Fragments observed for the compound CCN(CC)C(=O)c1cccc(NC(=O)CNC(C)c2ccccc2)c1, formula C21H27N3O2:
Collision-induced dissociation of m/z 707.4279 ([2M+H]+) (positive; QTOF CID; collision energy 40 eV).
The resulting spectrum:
250.156 (100) C13H20N3O2+
177.067 (10) C9H9N2O2+
354.218 (8) C21H28N3O2+
193.135 (6) C11H17N2O+
105.070 (5) C8H9+
